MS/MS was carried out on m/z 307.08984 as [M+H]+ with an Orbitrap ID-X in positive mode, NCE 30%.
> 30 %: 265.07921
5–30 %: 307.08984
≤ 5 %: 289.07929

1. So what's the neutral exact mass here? 306.0827
2. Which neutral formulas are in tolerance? C18H14N2OS (-0.4 ppm), C10H16ClFN6S (-1.3 ppm), C16H16FO3P (+1.5 ppm), C15H15FN2O2S (-4.1 ppm); 28 CHNOPSFCl formulas within 5 ppm
3. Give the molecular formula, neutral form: C18H14N2OS
4. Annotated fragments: 265.07921 C16H13N2S+
5. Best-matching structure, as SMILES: CC(=O)Nc1nc(-c2ccc3c(c2)Cc2ccccc2-3)cs1
